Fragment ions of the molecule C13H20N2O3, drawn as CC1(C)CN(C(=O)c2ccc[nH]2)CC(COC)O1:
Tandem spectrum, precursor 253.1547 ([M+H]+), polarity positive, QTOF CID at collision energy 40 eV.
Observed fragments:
strong (> 30 %): 94.0292 [C5H4NO+] / 84.0814 [C5H10N+] / 160.1335 [C8H18NO2+]
medium (5–30 %): 128.1074 [C7H14NO+] / 86.0969 [C5H12N+] / 110.0968 [C7H12N+] / 80.0501 [C5H6N+] / 122.0971 [C8H12N+] / 82.0654 [C5H8N+]
weak (≤ 5 %): 107.0739 [C7H9N+] / 108.0811 [C7H10N+] / 95.0733 [C6H9N+] / 66.0344 [C4H4N+] / 88.0762 [C4H10NO+] / 71.0502 [C4H7O+] / 94.0651 [C6H8N+]
